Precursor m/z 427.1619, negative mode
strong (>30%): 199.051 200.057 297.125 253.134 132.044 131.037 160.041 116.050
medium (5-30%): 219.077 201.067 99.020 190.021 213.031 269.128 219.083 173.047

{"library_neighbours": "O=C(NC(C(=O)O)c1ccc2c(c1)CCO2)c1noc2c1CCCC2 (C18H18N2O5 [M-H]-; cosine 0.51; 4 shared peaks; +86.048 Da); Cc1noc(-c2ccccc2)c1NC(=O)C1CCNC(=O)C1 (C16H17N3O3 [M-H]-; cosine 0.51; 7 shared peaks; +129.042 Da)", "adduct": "[M+HCOO]-", "formula": "C20H22N4O4", "precursor_ion": "C21H23N4O6-", "fragments": "297.125 C17H17N2O3-; 269.128 C16H17N2O2-; 201.067 C11H9N2O2-; 199.051 C11H7N2O2-; 132.044 C8H6NO-; 116.050 C8H6N-; 99.020 C3H3N2O2-", "smiles": "Cc1noc(-c2ccccc2)c1NC(=O)N1CC(=O)NC(=O)C12CCCCC2", "instrument": "Bruker timsTOF Pro 2", "collision_energy": "40 eV", "ccs": "197.5"}
